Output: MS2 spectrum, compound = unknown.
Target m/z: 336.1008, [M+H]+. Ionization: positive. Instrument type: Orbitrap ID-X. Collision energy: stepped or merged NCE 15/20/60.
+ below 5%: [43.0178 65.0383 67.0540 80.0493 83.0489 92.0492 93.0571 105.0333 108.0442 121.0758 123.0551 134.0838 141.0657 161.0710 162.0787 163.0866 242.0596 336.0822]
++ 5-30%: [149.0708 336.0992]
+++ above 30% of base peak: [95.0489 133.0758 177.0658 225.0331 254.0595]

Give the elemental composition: C15H17N3O4S. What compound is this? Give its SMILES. Cc1ccc(CNS(=O)(=O)c2ccc(-c3n[nH]c(C)c3C)o2)o1. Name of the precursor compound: 5-(3,4-DIMETHYL-1H-PYRAZOL-5-YL)-N-[(5-METHYLFURAN-2-YL)METHYL]FURAN-2-SULFONAMIDE.
